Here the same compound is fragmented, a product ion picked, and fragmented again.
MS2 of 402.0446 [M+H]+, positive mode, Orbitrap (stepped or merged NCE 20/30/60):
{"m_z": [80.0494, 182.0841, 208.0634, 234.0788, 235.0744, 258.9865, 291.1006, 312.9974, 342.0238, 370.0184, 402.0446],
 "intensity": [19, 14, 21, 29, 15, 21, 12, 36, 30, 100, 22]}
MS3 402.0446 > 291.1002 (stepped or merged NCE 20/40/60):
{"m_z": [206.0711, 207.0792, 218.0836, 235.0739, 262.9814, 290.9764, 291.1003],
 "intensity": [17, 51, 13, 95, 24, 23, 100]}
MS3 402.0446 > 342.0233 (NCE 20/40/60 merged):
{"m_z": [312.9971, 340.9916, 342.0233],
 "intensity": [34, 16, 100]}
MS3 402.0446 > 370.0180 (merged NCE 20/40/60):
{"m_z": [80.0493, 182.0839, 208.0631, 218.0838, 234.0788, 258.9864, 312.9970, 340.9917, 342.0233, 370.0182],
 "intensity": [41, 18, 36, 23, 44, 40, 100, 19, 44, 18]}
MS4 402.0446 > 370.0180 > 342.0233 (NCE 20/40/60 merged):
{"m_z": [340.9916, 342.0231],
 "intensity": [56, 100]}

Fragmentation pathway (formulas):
C18H17BrN3O3+ -(CH4BrO)-> C17H13N3O2+
C18H17BrN3O3+ -(C2H4O2)-> C16H13BrN3O+
C18H17BrN3O3+ -(CH4O)-> C17H13BrN3O2+ -(CO)-> C16H13BrN3O+
1. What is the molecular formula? C18H16BrN3O3
2. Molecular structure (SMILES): COC(=O)CCC1N=C(c2ccccn2)c2cc(Br)ccc2NC1=O
